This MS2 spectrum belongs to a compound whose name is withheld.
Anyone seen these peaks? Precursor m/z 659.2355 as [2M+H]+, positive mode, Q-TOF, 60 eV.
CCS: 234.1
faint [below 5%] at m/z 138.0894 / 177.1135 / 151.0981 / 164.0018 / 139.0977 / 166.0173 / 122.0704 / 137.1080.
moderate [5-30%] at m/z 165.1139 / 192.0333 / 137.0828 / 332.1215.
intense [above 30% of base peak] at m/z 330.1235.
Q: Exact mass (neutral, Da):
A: 329.1156
Q: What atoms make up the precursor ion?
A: C30H33Cl2N14+
Q: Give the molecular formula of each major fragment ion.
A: 330.1235 C15H17ClN7+, 165.1139 C8H13N4+, 138.0894 C6H10N4+, 137.0828 C6H9N4+
Q: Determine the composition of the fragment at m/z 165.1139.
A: C8H13N4+
Q: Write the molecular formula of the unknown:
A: C15H16ClN7
Q: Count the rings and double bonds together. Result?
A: 11
Q: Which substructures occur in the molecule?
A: tertiary amine; aniline nitrogen; nitrile; pyridine; aryl chloride
Q: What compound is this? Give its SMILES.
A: Cc1nnc2n1CCN(C1CN(c3ncc(C#N)cc3Cl)C1)C2
Q: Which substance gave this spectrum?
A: 5-chloro-6-(3-{3-methyl-5H,6H,7H,8H-[1,2,4]triazolo[4,3-a]pyrazin-7-yl}azetidin-1-yl)pyridine-3-carbonitrile
